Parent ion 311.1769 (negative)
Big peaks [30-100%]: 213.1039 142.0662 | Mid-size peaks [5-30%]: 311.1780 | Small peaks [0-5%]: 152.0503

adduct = [M-H]-
formula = C19H24N2O2
smiles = C(C(=O)N(C)CC(=O)Nc1cccc2ccccc12)C(C)(C)C
instrument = Bruker timsTOF Pro 2
collision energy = 20/40/60 eV combined
ccs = 180.8
